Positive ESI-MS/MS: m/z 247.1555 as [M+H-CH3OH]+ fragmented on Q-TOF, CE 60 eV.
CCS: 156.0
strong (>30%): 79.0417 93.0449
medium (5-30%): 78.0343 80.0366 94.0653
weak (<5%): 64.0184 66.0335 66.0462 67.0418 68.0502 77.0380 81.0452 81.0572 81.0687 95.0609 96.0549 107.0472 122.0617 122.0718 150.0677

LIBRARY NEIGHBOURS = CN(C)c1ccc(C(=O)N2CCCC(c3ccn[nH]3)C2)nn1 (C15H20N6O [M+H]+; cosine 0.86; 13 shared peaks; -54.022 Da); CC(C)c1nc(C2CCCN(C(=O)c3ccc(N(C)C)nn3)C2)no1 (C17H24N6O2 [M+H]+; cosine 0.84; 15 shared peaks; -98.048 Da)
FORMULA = C14H22N4O2
PRECURSOR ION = C13H19N4O+
GROUPS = amide; methoxy
SMILES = COC1(C(C)NC(=O)c2ccc(N(C)C)nn2)CCC1
